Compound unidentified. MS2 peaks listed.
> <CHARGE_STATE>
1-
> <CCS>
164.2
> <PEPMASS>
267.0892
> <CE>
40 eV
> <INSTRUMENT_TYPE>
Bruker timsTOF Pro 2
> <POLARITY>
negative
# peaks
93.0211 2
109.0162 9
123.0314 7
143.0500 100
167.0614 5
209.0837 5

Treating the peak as [M-H]- leaves a neutral of 267.0892 + 1.0073 = 268.0965 Da.
Tolerance 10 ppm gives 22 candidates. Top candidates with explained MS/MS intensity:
C14H12N4O2 +1.7 ppm, 100%
C11H13FN4O3 -2.6 ppm, 96%
C13H16O6 +6.7 ppm, 96%
Taking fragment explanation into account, C14H12N4O2 ranks highest (+1.7 ppm; RDBE 11).
Diagnostic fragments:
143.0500 C10H7O-, loss of C4H4N4O
123.0314 C4H3N4O-, loss of C10H8O
109.0162 C3HN4O-, loss of C11H10O
Pieces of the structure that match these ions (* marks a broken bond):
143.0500 *Oc1cccc2ccccc12
123.0314 *CC(=O)Nc1nnc[nH]1
109.0162 *C(=O)Nc1nnc[nH]1
In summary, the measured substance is O=C(COc1cccc2ccccc12)Nc1nnc[nH]1, of composition C14H12N4O2.
